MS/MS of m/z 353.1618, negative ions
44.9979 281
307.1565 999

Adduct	[M+HCOO]-
Neutral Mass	308.1637
Formula	C18H20N4O
Smiles	C1C(Cn2cccn2)CC(O)C1Nc1ccnc2ccccc12
Name	rac-(1R,2R)-4-[(1H-pyrazol-1-yl)methyl]-2-[(quinolin-4-yl)amino]cyclopentan-1-ol
Instrument	Orbitrap ID-X
Collision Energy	NCE 15
